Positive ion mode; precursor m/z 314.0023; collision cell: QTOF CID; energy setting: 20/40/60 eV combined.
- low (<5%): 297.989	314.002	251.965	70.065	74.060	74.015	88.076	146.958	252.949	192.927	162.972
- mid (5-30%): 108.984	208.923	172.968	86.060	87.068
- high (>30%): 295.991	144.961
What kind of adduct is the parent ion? [M+H]+
Which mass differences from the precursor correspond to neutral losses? H2O (water) to 295.991
Which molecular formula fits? C10H13Cl2NO4S
Predicted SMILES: O=S(=O)(c1ccc(Cl)c(Cl)c1)N(CCO)CCO
